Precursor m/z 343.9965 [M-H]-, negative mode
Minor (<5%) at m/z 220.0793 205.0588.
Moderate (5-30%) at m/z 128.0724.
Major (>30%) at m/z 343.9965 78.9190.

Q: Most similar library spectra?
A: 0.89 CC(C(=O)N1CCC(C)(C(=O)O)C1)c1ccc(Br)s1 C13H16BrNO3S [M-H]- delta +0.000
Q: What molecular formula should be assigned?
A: C13H16BrNO3S
Q: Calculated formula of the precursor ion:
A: C13H15BrNO3S-
Q: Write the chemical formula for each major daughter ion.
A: 128.0724 C6H10NO2-, 78.9190 Br-
Q: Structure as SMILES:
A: CC(C(=O)N1CCC(C(=O)O)CC1)c1ccc(Br)s1
Q: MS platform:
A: Bruker timsTOF Pro 2
Q: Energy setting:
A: 20/40/60 eV combined
Q: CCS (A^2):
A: 188.0
